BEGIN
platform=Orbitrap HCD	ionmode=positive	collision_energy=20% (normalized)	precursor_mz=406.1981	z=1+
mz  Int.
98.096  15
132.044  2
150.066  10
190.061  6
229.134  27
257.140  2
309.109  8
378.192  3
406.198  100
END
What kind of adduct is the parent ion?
[M+H]+
Propose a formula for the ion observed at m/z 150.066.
C7H8N3O+
Elemental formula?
C21H23N7O2
What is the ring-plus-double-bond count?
14
Functional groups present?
amide; benzene ring; piperidine; imidazole
Write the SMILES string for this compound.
Cc1cn2nc(OCC3CCN(C(=O)Cn4nnc5ccccc54)CC3)ccc2n1
